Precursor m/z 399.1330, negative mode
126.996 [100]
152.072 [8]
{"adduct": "[M+HCOO]-", "formula": "C17H23ClN2O4", "fragments": "152.072 C8H10NO2-, 126.996 C6H4ClO-", "smiles": "CNC(=O)CC1(O)CCCN(C(=O)CCOc2ccc(Cl)cc2)C1", "instrument": "Bruker timsTOF Pro 2", "collision_energy": "40 eV", "ccs": "191.4"}
